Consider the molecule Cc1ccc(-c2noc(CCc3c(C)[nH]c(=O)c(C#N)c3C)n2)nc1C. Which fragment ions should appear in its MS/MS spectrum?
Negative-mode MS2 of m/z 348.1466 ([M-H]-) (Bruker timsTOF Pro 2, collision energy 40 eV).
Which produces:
# Large [above 30% of base peak]
160.064	188.047	173.072 [C10H9N2O-]	146.072 [C8H8N3-]	159.056 [C9H7N2O-]
# Medium [5-30%]
188.084 [C10H10N3O-]	133.040 [C7H5N2O-]	131.060 [C8H7N2-]
# Small [below 5%]
172.054 [C9H6N3O-]	147.057 [C8H7N2O-]	348.143 [C19H18N5O2-]
